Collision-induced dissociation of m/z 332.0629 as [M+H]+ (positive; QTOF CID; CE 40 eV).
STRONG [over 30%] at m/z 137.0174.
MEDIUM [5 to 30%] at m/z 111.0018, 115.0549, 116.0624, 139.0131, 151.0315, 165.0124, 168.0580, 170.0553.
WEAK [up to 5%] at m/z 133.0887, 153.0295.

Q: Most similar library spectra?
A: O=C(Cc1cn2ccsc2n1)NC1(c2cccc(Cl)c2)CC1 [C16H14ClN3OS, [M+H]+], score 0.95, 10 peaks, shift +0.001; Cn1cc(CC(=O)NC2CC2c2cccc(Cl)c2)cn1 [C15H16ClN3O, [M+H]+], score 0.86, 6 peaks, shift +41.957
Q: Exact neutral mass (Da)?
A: 331.0546
Q: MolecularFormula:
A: C16H14ClN3OS
Q: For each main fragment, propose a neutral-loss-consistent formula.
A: 168.0580 C9H11ClN+; 165.0124 C7H5N2OS+; 137.0174 C6H5N2S+; 116.0624 C9H8+; 115.0549 C9H7+
Q: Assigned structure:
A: c1(Cl)ccc(C2(NC(=O)Cc3cn4ccsc4n3)CC2)cc1
